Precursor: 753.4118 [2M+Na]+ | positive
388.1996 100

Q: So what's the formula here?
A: C22H27N3O2
Q: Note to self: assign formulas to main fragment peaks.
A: 388.1996 C22H27N3NaO2+
Q: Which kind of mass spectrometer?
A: Bruker timsTOF Pro 2
Q: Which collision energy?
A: 20 eV
Q: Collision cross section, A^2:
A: 272.5
